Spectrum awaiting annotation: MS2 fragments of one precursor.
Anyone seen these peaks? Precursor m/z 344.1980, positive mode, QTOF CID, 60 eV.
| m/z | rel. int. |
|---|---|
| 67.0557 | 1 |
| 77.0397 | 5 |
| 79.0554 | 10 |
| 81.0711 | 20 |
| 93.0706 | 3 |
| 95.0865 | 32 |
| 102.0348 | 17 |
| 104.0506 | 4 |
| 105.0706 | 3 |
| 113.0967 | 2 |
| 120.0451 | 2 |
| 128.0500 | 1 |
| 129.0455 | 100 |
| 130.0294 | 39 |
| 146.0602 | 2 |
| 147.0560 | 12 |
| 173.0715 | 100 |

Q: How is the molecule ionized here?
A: [M+H]+
Q: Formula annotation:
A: C19H25N3O3
Q: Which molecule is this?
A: methyl 2-(1-{[2-(4-oxo-3,4-dihydroquinazolin-3-yl)ethyl]amino}cyclohexyl)acetate
Q: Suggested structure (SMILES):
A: COC(=O)CC1(NCCn2cnc3ccccc3c2=O)CCCCC1
